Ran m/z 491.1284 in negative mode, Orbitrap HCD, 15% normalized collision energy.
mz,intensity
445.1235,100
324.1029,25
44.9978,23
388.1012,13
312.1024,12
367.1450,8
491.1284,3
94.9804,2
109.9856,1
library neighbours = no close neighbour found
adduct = [M+HCOO]-
formula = C22H23FN2O5S
neutral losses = CH2O2 (formic acid from the adduct) to 445.1235
groups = amide; alcohol; aniline nitrogen; sulfonamide; benzene ring; furan; aryl fluoride
smiles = CNC(=O)c1c(-c2ccc(F)cc2)oc2cc(N(CCO)S(C)(=O)=O)c(C3CC3)cc12
name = Nesbuvir
